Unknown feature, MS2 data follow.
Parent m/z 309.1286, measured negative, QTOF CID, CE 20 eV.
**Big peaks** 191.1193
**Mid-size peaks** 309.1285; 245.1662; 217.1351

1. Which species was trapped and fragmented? [M-H]-
2. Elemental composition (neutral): C15H22N2O3S
3. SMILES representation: C1CS(=O)(=O)CCN1CC(=O)Nc1c(C)cc(C)cc1C
